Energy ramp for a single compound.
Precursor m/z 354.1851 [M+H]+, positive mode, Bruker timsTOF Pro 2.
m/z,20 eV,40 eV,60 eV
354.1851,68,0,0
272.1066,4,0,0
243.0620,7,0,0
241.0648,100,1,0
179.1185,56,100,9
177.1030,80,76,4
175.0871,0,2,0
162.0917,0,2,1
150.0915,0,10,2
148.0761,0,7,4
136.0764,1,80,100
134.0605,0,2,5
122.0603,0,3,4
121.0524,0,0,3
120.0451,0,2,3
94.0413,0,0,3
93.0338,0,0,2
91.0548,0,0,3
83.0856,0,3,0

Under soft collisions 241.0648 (C10H13N2O3S+) leads; under hard collisions 136.0764 (C8H10NO+) leads.
1. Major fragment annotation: 241.0648 C10H13N2O3S+, 179.1185 C10H15N2O+, 177.1030 C10H13N2O+, 136.0764 C8H10NO+
2. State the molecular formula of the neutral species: C17H27N3O3S
3. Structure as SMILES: CN(C1CCCCC1)S(=O)(=O)N1CCN(c2cccc(O)c2)CC1
